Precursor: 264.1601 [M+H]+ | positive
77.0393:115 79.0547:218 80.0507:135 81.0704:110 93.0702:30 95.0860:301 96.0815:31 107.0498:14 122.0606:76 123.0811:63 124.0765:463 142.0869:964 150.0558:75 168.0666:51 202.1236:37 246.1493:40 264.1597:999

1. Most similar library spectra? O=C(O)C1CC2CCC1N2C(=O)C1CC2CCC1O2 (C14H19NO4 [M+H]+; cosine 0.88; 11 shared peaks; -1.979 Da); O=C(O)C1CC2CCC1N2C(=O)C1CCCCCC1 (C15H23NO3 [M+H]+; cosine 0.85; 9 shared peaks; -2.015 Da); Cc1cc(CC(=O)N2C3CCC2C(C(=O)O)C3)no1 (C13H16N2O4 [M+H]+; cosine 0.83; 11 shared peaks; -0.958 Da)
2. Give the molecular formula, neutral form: C15H21NO3
3. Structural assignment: O=C(O)C1CC2CCC1N2C(=O)CC1=CCCCC1
4. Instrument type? Bruker timsTOF Pro 2
5. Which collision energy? 20/40/60 eV combined
6. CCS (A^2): 160.2
